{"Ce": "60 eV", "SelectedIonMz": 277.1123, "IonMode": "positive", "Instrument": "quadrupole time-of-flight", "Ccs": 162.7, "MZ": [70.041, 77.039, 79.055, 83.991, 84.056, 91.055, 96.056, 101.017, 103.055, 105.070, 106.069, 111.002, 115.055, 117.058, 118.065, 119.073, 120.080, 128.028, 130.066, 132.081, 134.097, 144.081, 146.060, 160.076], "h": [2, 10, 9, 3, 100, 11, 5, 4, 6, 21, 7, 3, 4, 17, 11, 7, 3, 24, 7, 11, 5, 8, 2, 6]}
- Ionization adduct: [M+H]+
- What's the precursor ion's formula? C13H17N4OS+
- What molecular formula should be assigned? C13H16N4OS
- Please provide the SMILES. c1(C)c(C)cccc1NC(=O)CSc1ncnn1C
